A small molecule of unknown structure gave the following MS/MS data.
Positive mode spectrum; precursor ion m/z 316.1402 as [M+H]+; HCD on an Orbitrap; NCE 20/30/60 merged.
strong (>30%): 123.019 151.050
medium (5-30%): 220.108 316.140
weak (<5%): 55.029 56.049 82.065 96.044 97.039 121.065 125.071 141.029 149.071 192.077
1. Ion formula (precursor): C15H18N5O3+
2. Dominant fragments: 220.108 C11H14N3O2+, 151.050 C7H7N2O2+, 123.019 C5H3N2O2+, 55.029 C2H3N2+
3. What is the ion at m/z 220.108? C11H14N3O2+
4. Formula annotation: C15H17N5O3
5. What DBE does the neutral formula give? 10
6. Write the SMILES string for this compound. O=C(c1cnn2c1OCCC2)N1CCC(Oc2cccnn2)C1
